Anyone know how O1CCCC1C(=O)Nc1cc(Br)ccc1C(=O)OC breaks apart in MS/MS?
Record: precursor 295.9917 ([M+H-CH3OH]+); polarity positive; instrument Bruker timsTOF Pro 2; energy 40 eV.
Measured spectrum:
71.050[100] "C4H7O+"
153.058[20]
170.061[50] "C11H8NO+"
171.069[25] "C11H9NO+"
209.955[20] "C8H5BrNO+"
221.993[28] "C10H9BrN+"
225.950[21] "C8H5BrNO2+"
CCS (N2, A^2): 154.3
